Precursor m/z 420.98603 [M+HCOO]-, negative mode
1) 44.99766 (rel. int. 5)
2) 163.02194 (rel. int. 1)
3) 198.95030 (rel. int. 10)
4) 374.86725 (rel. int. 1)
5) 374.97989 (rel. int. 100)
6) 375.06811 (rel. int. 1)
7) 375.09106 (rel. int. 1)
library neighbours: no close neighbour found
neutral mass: 375.9881
formula: C16H13BrN2O2S
neutral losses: CH2O2 (formic acid from the adduct) to 374.97989
smiles: O=C(NCC(c1ccsc1)c1ccco1)c1cncc(Br)c1
name: 5-bromo-N-[2-(furan-2-yl)-2-(thiophen-3-yl)ethyl]pyridine-3-carboxamide
instrument: Orbitrap ID-X
collision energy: NCE 15%
